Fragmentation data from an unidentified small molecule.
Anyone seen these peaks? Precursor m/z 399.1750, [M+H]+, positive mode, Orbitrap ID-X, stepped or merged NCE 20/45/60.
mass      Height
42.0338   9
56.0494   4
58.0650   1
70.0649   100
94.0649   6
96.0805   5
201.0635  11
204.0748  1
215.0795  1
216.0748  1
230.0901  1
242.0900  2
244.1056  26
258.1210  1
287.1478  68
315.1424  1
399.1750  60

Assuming [M+H]+, what neutral mass results? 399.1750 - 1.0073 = 398.1677 Da.
Accurate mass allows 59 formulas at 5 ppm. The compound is C17H21F3N6O2 (-0.2 ppm, 9 rings plus double bonds).
Taking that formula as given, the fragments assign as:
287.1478 C13H18F3N4+, loss of C4H4N2O2
244.1056 C11H13F3N3+, loss of C6H9N3O2
201.0635 C9H8F3N2+, loss of C8H14N4O2
70.0649 C4H8N+, loss of C13H14F3N5O2
42.0338 C2H4N+, loss of C15H18F3N5O2
Substructures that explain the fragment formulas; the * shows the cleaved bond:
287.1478 *CN1CCC(c2nc(C(F)(F)F)n3c2CNCC3)CC1
Verdict: O=C(CN1CCC(c2nc(C(F)(F)F)n3c2CNCC3)CC1)Nc1ccon1 (formula C17H21F3N6O2).
